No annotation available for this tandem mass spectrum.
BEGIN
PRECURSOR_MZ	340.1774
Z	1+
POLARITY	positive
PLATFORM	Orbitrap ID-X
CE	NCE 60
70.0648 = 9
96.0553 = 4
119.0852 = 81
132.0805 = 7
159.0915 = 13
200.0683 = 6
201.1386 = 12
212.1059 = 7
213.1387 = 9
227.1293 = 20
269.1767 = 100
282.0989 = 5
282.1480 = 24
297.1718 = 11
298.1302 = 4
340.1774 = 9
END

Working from [M+H]+: M = 340.1774 - 1.0073 = 339.1701 Da.
The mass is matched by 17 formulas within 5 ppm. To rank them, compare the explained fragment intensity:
C18H21N5O2 +1.8 ppm, 100%
C9H23FN9O2P +1.4 ppm, 96%
C16H26N3O3P -3.1 ppm, 96%
m/z 200.0683 fits C18H21N5O2 (as C10H8N4O+) and rules out C16H26N3O3P.
Looks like C18H21N5O2 is the answer: fragments fit, +1.8 ppm, RDBE 11.
Peak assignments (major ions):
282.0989 C14H12N5O2+, loss of C4H10
200.0683 C10H8N4O+, loss of C8H14NO
132.0805 C9H10N+, loss of C9H12N4O2
119.0852 C9H11+, loss of C9H11N5O2
70.0648 C4H8N+, loss of C14H14N4O2
Match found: C18H21N5O2 / Cc1cc(C)cc(N2CC(C)Cn3c2nc2c3c(=O)[nH]c(=O)n2C)c1
Stereochemistry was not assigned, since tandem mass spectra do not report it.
